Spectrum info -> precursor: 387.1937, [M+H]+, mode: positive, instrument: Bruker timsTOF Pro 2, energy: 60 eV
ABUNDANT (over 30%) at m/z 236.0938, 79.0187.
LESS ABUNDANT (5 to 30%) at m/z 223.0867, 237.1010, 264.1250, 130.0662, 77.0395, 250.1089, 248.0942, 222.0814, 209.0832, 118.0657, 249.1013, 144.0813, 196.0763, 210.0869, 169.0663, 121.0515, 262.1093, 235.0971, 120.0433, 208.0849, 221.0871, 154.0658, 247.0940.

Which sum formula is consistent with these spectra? C22H22N6O. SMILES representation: c1nc(N2CC(CCNC(=O)C#CC3CCC3)c3ccccc32)c2cn[nH]c2n1.
